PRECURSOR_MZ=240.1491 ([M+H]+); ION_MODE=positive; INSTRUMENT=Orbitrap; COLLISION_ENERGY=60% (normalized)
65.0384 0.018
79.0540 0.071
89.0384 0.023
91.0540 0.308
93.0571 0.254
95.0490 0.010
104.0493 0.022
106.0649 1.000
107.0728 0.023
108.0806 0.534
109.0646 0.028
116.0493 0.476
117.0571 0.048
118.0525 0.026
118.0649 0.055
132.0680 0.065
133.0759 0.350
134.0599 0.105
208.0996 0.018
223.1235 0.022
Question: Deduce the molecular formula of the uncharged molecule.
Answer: C15H17N3
Question: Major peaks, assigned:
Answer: 116.0493 C8H6N+; 108.0806 C7H10N+; 106.0649 C7H8N+
Question: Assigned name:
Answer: 1,3-Di-o-tolylguanidine
Question: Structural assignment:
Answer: Cc1ccccc1N=C(N)Nc1ccccc1C
